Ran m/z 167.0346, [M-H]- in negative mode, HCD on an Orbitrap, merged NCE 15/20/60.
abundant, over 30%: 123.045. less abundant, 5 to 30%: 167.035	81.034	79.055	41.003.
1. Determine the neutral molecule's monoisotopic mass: 168.0423
2. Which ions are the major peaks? 123.045 C7H7O2-, 81.034 C5H5O-, 79.055 C6H7-
3. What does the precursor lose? CO2 (carbon dioxide) to 123.045
4. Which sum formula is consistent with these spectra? C8H8O4
5. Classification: Organic acids and derivatives > Carboxylic acids and derivatives
6. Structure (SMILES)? Cc1cc(=O)oc(C)c1C(=O)O
